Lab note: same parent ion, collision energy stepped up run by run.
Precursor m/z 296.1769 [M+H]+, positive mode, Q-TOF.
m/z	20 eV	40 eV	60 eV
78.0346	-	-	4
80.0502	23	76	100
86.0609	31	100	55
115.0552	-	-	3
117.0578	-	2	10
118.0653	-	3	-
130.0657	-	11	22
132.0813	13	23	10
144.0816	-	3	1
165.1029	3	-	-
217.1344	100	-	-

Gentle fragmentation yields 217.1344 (C13H17N2O+) as the main ion, while stronger fragmentation makes 80.0502 (C5H6N+) the main ion.
1. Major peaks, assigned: 217.1344 C13H17N2O+, 132.0813 C9H10N+, 130.0657 C9H8N+, 86.0609 C4H8NO+, 80.0502 C5H6N+
2. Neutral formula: C18H21N3O
3. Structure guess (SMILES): c1ccc2c(CC3COCCN3Cc3cc[nH]c3)c[nH]c2c1
